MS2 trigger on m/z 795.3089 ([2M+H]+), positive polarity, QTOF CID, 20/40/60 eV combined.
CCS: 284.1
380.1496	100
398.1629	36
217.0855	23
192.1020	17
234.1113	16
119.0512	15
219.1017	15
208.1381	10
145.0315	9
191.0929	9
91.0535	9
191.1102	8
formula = C22H23NO6
smiles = COc1cc2c(cc1OC)C(CC(=O)O)N(C(=O)C1Cc3ccccc3O1)CC2
